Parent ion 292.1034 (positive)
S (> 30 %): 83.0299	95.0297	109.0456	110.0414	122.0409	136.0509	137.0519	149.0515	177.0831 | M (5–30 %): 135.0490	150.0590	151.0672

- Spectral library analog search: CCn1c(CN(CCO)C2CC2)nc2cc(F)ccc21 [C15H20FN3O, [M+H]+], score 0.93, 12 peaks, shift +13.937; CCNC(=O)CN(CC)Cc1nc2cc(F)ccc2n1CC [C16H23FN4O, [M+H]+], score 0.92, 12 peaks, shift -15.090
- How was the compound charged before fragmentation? [M+H]+
- Monoisotopic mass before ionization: 291.0954
- Formula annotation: C13H14FN5S
- Annotated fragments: 149.0515 C8H6FN2+, 137.0519 C7H6FN2+, 109.0456 C7H6F+
- Are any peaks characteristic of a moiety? 109.0456 = fluorobenzyl
- Ring/double-bond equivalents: 9
- Which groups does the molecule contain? thioether; benzene ring; imidazole; aryl fluoride
- What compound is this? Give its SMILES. CCn1c(CSc2nncn2C)nc2cc(F)ccc21
- Known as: 1-ethyl-5-fluoro-2-{[(4-methyl-4H-1,2,4-triazol-3-yl)sulfanyl]methyl}-1H-1,3-benzodiazole
- MS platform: Bruker timsTOF Pro 2
- Energy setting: 60 eV
- Collision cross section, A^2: 162.2
